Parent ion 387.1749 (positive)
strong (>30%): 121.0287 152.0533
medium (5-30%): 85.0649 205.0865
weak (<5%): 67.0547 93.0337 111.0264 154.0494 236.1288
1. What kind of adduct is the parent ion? [M+H]+
2. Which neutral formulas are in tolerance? C11H22ClF3N10 (+1.7 ppm), C21H26N2O3S (+3.1 ppm), C16H27ClN6OS (+5.3 ppm), C14H27FN2O9 (-6.3 ppm), C23H27ClO3 (+7.1 ppm); 99 CHNOPSFCl formulas within 10 ppm
3. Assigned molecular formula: C21H26N2O3S
4. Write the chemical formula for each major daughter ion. 236.1288 C13H18NO3+, 205.0865 C12H13O3+, 152.0533 C8H10NS+, 121.0287 C7H5O2+, 85.0649 C5H9O+, 67.0547 C5H7+
5. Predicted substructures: amide, benzene ring, thiazole
6. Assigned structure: CN(Cc1nc2c(s1)CCCC2)C(=O)c1ccc(OCC2CCCO2)cc1
7. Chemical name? N-methyl-4-[(oxolan-2-yl)methoxy]-N-[(4,5,6,7-tetrahydro-1,3-benzothiazol-2-yl)methyl]benzamide
8. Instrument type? Bruker timsTOF Pro 2
9. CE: 40 eV
10. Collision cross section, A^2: 205.0
